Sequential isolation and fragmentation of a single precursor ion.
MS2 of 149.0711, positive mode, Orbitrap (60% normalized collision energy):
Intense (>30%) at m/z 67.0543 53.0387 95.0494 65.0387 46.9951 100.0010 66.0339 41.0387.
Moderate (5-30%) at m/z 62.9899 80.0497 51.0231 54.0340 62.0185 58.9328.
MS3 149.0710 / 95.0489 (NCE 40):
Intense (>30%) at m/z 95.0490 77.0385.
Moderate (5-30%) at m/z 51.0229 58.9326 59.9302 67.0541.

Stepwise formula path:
C8H9N2O+, minus C2H2N2 gives C6H7O+
{"adduct": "[M+H-H2O]+", "formula": "C8H10N2O2", "smiles": "O=C(O)c1n[nH]c2c1CCCC2"}
